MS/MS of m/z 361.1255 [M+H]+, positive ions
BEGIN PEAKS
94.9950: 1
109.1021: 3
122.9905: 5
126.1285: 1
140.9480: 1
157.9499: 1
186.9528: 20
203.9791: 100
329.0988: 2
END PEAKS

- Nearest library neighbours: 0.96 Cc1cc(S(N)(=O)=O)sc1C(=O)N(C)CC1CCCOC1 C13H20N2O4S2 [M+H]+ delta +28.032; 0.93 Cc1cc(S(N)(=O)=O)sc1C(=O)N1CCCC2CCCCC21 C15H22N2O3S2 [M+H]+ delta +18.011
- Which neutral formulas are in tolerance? C13H18F2N6O2S (+0.6 ppm), C15H24N2O4S2 (+1.3 ppm), C10H25ClN6O2S2 (+3.7 ppm); 105 CHNOPSFCl formulas within 10 ppm
- Formula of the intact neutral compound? C15H24N2O4S2
- Which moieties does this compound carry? amide; methoxy; sulfonamide; pyrrolidine; thiophene
- Compound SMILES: CCCC1(COC)CCCN1C(=O)c1sc(S(N)(=O)=O)cc1C
- Substance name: 5-[2-(methoxymethyl)-2-propylpyrrolidine-1-carbonyl]-4-methylthiophene-2-sulfonamide
- MS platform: Bruker timsTOF Pro 2
- CE: 40 eV
- Collision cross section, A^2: 183.6
